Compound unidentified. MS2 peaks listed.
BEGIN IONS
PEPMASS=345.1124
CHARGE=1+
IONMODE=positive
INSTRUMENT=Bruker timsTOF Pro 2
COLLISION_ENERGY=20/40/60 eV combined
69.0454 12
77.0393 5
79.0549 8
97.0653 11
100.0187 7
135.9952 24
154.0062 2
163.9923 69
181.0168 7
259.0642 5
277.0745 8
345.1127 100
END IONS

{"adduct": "[M+H]+", "formula": "C17H17ClN4O2", "smiles": "N#Cc1ccc(C(=O)NC2CC(Cn3ccnc3)CC2O)cc1Cl", "name": "rac-3-chloro-4-cyano-N-[(1R,2R)-2-hydroxy-4-[(1H-imidazol-1-yl)methyl]cyclopentyl]benzamide"}
